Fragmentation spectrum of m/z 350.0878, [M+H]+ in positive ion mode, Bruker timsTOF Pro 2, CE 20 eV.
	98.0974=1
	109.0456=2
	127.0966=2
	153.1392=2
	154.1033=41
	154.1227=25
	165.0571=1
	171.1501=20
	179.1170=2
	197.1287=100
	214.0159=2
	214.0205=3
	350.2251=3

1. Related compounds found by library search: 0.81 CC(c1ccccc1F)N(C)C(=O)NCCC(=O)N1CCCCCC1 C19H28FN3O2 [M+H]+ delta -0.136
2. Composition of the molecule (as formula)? C14H17F2NO5S
3. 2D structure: COCc1cc(C(=O)O)cc(S(=O)(=O)NC2(C)CC(F)(F)C2)c1
